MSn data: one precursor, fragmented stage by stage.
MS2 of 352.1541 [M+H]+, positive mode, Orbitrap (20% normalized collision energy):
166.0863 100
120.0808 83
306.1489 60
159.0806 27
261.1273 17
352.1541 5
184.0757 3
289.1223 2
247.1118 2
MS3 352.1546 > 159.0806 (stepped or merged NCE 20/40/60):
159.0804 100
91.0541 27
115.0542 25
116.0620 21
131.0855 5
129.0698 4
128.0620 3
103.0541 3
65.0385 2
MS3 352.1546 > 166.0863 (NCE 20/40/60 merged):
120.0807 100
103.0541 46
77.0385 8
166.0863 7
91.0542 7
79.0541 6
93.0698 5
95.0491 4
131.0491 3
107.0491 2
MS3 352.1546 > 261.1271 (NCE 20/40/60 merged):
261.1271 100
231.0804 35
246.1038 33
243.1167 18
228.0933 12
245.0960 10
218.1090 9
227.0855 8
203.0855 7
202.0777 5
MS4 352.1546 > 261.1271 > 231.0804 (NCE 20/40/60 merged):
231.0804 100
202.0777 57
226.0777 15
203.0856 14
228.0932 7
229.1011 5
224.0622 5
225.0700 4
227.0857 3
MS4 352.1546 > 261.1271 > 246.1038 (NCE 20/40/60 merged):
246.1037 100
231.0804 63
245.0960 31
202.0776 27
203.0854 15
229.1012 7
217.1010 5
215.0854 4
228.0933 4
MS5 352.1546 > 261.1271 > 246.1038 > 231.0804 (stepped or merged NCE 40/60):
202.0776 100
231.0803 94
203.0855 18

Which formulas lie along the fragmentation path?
C21H22NO4+ -(C10H11NO3)-> C11H11O+
C21H22NO4+ -(C12H10O2)-> C9H12NO2+
Formula	C21H21NO4
Smiles	Cc1cc2occ(CC(=O)NC(Cc3ccccc3)C(=O)O)c2cc1C
